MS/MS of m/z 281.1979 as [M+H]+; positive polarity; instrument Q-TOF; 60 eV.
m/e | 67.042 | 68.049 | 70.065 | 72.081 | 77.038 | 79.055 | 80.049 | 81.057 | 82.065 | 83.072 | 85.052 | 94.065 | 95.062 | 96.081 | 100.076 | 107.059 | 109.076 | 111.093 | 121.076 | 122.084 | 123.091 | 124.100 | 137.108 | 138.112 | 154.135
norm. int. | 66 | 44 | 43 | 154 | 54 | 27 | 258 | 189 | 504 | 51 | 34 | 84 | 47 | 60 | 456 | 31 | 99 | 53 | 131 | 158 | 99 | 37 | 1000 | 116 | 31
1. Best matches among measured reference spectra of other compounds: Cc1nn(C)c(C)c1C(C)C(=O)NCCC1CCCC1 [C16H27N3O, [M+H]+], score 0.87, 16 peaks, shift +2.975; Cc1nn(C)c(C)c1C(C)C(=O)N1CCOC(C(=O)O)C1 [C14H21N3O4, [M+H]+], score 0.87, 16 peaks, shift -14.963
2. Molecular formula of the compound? C14H24N4O2
3. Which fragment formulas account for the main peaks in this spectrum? 137.108 C8H13N2+; 100.076 C5H10NO+; 82.065 C5H8N+; 81.057 C5H7N+; 80.049 C5H6N+
4. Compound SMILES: Cc1nn(C)c(C)c1CCNC(=O)C1NCCOC1C
